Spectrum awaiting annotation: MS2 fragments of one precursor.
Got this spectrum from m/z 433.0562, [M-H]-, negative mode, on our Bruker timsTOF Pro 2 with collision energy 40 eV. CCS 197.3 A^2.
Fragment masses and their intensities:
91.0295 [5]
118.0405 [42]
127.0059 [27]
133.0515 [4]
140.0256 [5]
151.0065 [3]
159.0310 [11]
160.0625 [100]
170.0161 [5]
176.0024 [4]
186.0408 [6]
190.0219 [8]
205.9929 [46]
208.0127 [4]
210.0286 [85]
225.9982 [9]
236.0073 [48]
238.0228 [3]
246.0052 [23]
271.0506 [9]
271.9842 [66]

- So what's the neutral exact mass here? 434.0618
- What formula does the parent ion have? C17H9ClF3N8O-
- For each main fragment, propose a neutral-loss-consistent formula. 271.9842 C10H2ClF3N3O-, 210.0286 C9H3F3N3-, 160.0625 C7H6N5-
- Which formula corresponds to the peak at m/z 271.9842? C10H2ClF3N3O-
- Going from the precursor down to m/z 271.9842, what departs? C7H7N5
- Suggest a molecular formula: C17H10ClF3N8O
- What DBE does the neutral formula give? 15
- Groups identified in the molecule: amide; pyridine; pyrazole; trifluoromethyl; aryl chloride
- Candidate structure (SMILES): O=C(Nc1ccc(-n2cncn2)nc1)c1cnn(-c2ncccc2Cl)c1C(F)(F)F
